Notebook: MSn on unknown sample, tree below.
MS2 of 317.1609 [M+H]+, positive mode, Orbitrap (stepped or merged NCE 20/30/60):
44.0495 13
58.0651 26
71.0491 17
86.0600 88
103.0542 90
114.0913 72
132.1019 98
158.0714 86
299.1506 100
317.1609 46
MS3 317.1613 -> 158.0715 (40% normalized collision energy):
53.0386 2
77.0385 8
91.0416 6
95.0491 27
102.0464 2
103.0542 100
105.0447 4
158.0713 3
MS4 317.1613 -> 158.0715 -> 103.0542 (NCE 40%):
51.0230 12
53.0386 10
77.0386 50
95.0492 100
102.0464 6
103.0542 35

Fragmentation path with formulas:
C16H21N4O3+ -(C7H13NO3)-> C9H8N3+ -(CHN3)-> C8H7+
1. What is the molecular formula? C16H20N4O3
2. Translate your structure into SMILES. O=C(Cc1cnn(-c2ccccc2)n1)N1CCOCC1CCO
